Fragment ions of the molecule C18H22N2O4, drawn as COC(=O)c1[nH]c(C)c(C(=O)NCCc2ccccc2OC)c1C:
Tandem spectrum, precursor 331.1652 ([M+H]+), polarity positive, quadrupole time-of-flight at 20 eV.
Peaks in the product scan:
+++ (> 30 %): 180.066 | ++ (5–30 %): 148.040 | + (≤ 5 %): 299.140 / 331.166
Collision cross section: 180.4
